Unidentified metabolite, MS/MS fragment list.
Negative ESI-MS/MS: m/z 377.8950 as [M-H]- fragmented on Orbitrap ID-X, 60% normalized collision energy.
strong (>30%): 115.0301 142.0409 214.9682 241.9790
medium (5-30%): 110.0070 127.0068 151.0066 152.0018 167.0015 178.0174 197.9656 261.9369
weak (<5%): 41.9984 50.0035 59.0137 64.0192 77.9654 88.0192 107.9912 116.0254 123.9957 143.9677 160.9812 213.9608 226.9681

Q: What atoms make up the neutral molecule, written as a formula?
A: C8H8Cl3N3O4S2
Q: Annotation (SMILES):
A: NS(=O)(=O)c1cc2c(cc1Cl)NC(C(Cl)Cl)NS2(=O)=O
